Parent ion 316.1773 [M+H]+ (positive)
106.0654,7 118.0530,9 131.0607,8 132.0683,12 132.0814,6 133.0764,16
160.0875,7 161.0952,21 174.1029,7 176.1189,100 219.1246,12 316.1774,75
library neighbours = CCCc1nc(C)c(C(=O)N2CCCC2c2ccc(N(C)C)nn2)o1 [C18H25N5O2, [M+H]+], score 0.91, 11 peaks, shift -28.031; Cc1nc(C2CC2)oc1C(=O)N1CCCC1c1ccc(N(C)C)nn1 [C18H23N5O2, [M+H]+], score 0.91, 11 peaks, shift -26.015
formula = C16H21N5O2
rdbe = 9
smiles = C1(c2ccc(N(C)C)nn2)CCCN1C(=O)c1oc(C)nc1C
name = 6-[1-(2,4-dimethyl-1,3-oxazole-5-carbonyl)pyrrolidin-2-yl]-N,N-dimethylpyridazin-3-amine
instrument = Bruker timsTOF Pro 2
collision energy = stepped 20/40/60 eV
ccs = 177.5
